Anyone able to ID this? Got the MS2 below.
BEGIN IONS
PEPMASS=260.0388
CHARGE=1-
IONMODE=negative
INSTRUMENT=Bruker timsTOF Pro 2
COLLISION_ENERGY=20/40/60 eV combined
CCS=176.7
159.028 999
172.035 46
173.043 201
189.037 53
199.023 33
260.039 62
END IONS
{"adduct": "[M-H]-", "neutral_mass": "261.0460", "precursor_ion": "C13H10NO3S-", "fragments": "199.023 C12H7OS-; 189.037 C11H9OS-; 159.028 C10H7S-", "formula": "C13H11NO3S", "rdbe": "9", "groups": "carboxylic acid; amide; benzene ring; thiophene", "smiles": "O=C(O)CNC(=O)c1ccc(-c2ccccc2)s1", "name": "2-[(5-phenylthiophen-2-yl)formamido]acetic acid"}
